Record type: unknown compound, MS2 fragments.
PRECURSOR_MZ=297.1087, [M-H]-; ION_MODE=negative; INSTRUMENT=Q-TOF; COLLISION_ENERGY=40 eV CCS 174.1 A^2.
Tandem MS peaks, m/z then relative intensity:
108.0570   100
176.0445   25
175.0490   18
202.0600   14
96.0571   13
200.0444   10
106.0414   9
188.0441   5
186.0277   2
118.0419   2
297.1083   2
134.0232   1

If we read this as [M-H]-, the neutral should be 297.1087 + 1.0073 = 298.1160 Da.
Searched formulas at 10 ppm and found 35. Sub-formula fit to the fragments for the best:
C13H18N2O6 -1.7 ppm, 100%
C12H13F3N6 +2.0 ppm, 100%
C14H14N6O2 -6.2 ppm, 100%
Coverage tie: C12H13F3N6 and C13H18N2O6. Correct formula C12H13F3N6, mass error +2.0 ppm, RDBE 8.
Annotated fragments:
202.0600 C8H7F3N3-, loss of C4H5N3
200.0444 C8H5F3N3-, loss of C4H7N3
176.0445 C6H5F3N3-, loss of C6H7N3
175.0490 C7H6F3N2-, loss of C5H6N4
108.0570 C5H6N3-, loss of C7H6F3N3
106.0414 C5H4N3-, loss of C7H8F3N3
96.0571 C4H6N3-, loss of C8H6F3N3
Structural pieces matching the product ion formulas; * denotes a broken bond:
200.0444 *c1cc(C(F)(F)F)nc(N2CC(*)C2)n1
176.0445 *N(*)c1nc(C)cc(C(F)(F)F)n1
96.0571 *C(*)c1n[nH]c(C)n1
Assigned: 4-methyl-2-[3-(5-methyl-1H-1,2,4-triazol-3-yl)azetidin-1-yl]-6-(trifluoromethyl)pyrimidine / C12H13F3N6 / Cc1cc(C(F)(F)F)nc(N2CC(c3n[nH]c(C)n3)C2)n1
